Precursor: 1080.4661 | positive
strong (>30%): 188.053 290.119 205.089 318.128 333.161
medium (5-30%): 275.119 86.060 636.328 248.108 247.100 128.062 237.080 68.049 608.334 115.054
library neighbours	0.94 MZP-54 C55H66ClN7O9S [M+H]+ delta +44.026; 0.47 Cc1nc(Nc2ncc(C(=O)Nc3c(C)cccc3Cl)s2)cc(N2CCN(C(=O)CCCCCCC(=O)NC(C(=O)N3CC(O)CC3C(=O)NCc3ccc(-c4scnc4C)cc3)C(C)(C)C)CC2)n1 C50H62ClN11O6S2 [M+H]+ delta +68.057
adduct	[M+H]+
formula	C57H70ClN7O10S
fragments	188.053 C11H10NS+, 86.060 C4H8NO+, 68.049 C4H6N+
smiles	c1(Cl)ccc(NC2CC(C)N(C(C)=O)c3ccc(-c4ccc(C(=O)NCCOCCOCCOCCOCC(=O)NC(C(=O)N5CC(O)CC5C(=O)NCc5ccc(-c6scnc6C)cc5)C(C)(C)C)cc4)cc32)cc1
name	MZP-55
instrument	Orbitrap ID-X, MSn scans merged into one pseudo-MS2
collision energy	NCE 15/20/40/60 merged
